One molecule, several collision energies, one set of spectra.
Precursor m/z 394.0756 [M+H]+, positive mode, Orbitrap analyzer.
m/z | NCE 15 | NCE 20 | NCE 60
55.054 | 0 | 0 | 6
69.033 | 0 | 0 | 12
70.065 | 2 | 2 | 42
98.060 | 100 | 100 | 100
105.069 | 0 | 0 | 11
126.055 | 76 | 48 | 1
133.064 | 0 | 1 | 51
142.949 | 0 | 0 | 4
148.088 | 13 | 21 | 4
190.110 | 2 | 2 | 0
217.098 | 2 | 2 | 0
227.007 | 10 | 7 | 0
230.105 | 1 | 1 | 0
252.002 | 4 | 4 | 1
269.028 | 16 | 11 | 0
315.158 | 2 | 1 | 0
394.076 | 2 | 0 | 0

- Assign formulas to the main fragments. 269.028 C11H14BrN2O+; 227.007 C10H12BrO+; 148.088 C10H12O+; 126.055 C6H8NO2+; 98.060 C5H8NO+; 70.065 C4H8N+; 69.033 C4H5O+
- Give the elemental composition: C17H20BrN3O3
- What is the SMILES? CC(C)C(Oc1ccc(Br)cc1)c1noc(CN2CCCC2=O)n1
